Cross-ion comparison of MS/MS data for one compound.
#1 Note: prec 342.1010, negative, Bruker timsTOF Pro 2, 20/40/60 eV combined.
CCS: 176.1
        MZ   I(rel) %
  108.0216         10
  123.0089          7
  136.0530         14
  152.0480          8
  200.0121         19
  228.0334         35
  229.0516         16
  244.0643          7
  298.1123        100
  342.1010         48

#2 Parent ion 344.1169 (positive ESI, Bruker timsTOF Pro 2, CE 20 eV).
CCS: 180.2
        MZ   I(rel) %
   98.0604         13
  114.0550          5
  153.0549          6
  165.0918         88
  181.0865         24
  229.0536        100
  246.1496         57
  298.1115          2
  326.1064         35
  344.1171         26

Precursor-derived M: 343.1083 from 342.1010 as [M-H]-; 343.1096 from 344.1169 as [M+H]+.
Q: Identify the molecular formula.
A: C15H21NO6S
Q: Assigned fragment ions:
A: from the [M+H]+ precursor, 326.1064 C15H20NO5S+, 229.0536 C10H13O4S+, 165.0918 C10H13O2+, 114.0550 C5H8NO2+, 98.0604 C5H8NO+
Q: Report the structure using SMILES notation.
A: CCOc1ccc(S(=O)(=O)N2CCC(C(=O)O)C2)cc1OCC
Q: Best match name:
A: 1-(3,4-diethoxybenzenesulfonyl)pyrrolidine-3-carboxylic acid
